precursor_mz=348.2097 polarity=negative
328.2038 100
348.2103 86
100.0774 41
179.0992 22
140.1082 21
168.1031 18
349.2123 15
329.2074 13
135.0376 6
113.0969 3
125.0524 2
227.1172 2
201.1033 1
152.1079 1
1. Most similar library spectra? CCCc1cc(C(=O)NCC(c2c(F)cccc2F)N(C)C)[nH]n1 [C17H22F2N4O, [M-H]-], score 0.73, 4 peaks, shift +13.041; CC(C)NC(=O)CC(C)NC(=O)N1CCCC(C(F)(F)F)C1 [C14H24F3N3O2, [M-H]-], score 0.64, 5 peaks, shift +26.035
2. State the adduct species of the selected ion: [M-H]-
3. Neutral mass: 349.2166
4. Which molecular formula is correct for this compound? C19H28FN3O2
5. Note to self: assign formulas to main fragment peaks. 328.2038 C19H26N3O2-, 179.0992 C10H12FN2-, 168.1031 C9H14NO2-, 140.1082 C8H14NO-, 100.0774 C5H10NO-
6. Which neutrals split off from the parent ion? FH (hydrogen fluoride) to 328.2038
7. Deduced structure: CC(C)(C)C(=O)NCCCC(=O)Nc1c(F)cccc1N1CCCC1
8. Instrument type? Bruker timsTOF Pro 2
9. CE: stepped 20/40/60 eV
10. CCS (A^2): 186.0
